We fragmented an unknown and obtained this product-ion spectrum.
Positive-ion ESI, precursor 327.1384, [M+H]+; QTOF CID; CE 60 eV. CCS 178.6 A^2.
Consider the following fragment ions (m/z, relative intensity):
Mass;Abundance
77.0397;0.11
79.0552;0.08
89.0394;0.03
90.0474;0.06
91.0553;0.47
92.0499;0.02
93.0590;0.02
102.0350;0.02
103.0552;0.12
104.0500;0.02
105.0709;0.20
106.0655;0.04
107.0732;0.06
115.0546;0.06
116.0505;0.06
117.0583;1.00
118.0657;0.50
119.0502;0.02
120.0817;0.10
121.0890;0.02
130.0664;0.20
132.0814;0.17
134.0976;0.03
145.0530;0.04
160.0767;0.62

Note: [M+H]+ assumed; M = 327.1384 - 1.0073 = 326.1311 Da.
Of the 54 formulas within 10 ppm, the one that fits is C15H22N2O4S (+3.4 ppm, RDBE 6).
Fragment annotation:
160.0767 C10H10NO+, loss of C5H13NO3S
132.0814 C9H10N+, loss of C6H13NO4S
130.0664 C9H8N+, loss of C6H15NO4S
118.0657 C8H8N+, loss of C7H15NO4S
117.0583 C8H7N+, loss of C7H16NO4S
105.0709 C8H9+, loss of C7H14N2O4S
103.0552 C8H7+, loss of C7H16N2O4S
The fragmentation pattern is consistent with CCOCC(=O)Nc1ccc(C)c(S(=O)(=O)NC2CC2)c1C, formula C15H22N2O4S.
